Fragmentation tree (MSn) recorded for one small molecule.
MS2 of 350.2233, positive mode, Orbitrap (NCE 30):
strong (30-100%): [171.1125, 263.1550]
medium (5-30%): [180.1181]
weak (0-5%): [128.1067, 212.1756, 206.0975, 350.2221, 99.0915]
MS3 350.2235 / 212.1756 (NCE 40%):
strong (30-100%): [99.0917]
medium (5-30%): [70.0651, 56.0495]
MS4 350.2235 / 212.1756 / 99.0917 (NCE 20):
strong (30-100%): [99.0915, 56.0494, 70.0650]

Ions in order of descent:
C19H29FN3O2+, minus C8H7FO gives C11H22N3O+, minus C6H11NO gives C5H11N2+
1. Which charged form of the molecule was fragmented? [M+H]+
2. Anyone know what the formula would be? C19H28FN3O2
3. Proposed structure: CC(CN1CCOCC1)NC(=O)N1CCCC1Cc1ccc(F)cc1
